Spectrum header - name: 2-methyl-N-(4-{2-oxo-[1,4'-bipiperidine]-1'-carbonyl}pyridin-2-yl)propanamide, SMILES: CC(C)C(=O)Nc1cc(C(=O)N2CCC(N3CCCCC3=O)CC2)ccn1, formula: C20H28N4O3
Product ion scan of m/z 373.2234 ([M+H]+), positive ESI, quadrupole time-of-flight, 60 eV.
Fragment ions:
66.0341 | 17 <C4H4N+>
71.0492 | 6 <C4H7O+>
82.0653 | 6 <C5H8N+>
84.0808 | 4 <C5H10N+>
93.0448 | 42 <C5H5N2+>
100.0756 | 11 <C5H10NO+>
121.0398 | 100 <C6H5N2O+>
135.0920 | 8 <C8H11N2+>
138.0910 | 4 <C8H12NO+>
148.0760 | 4 <C9H10NO+>
150.0662 | 21 <C7H8N3O+>
162.0665 | 6 <C8H8N3O+>
163.0871 | 10 <C9H11N2O+>
175.0871 | 10 <C10H11N2O+>
191.0816 | 21 <C10H11N2O2+>
204.1129 | 16 <C11H14N3O+>
CCS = 190.1
